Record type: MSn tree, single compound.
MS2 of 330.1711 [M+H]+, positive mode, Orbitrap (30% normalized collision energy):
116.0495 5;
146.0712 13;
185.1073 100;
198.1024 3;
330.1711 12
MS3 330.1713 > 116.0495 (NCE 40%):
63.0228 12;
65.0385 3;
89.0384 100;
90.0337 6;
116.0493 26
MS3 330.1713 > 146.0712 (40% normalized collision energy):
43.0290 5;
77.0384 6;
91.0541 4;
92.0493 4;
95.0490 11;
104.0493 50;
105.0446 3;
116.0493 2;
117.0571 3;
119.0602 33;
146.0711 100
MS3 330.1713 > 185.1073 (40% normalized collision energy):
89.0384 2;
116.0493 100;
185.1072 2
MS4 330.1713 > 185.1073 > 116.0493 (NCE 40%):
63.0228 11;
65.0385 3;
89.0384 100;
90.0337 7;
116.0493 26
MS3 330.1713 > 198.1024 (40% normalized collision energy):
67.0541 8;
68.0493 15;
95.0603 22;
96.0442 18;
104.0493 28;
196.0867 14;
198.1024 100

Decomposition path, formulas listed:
C20H20N5+ -(C12H14N4)-> C8H6N+
C20H20N5+ -(C12H12N2)-> C8H8N3+
C20H20N5+ -(C8H7N3)-> C12H13N2+ -(C4H7N)-> C8H6N+
C20H20N5+ -(C8H8N2)-> C12H12N3+
FORMULA	C20H19N5
SMILES	N#Cc1ccc(CN2CCCC2c2nc(-c3ccccc3)n[nH]2)cc1
